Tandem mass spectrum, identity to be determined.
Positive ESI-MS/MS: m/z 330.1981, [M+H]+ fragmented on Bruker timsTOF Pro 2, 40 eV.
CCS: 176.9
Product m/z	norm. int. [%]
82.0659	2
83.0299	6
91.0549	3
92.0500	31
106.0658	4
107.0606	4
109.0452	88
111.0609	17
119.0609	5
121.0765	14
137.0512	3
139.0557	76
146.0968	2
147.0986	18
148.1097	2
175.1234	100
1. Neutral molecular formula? C19H24FN3O
2. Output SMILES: c1(OC)ccc(F)cc1CNC1CCN(Cc2ccncc2)CC1
